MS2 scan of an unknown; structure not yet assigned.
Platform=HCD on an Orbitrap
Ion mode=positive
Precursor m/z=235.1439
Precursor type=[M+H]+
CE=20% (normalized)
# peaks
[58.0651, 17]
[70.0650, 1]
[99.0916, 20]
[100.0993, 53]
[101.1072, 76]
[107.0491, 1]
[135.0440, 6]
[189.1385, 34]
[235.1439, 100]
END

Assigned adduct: [M+H]+. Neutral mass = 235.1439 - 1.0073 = 234.1366 Da.
At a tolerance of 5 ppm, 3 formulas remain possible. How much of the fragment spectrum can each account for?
C13H18N2O2 -0.9 ppm, 100%
C8H19ClN6 +2.8 ppm, 80%
C6H18N8S -3.8 ppm, 80%
m/z 189.1385: C12H17N2+ (C13H18N2O2); unassigned (C8H19ClN6).
Top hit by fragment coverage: C13H18N2O2 [-0.9 ppm, RDBE 6]
Product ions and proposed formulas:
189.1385 C12H17N2+, loss of formic acid (or H2O + CO) (CH2O2)
135.0440 C8H7O2+, loss of C5H12N2
101.1072 C5H13N2+, loss of C8H6O2
100.0993 C5H12N2+, loss of C8H7O2
99.0916 C5H11N2+, loss of C8H8O2
58.0651 C3H8N+, loss of C10H11NO2
Parts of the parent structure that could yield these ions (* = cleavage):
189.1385 *C(c1ccccc1)N1CCN(C)CC1
135.0440 *C(C(=O)O)c1ccccc1
101.1072 *N1CCN(C)CC1
100.0993 *N1CCN(C)CC1
Confirmed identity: 2-(4-methylpiperazin-1-yl)-2-phenylacetic acid, C13H18N2O2, CN1CCN(C(C(=O)O)c2ccccc2)CC1
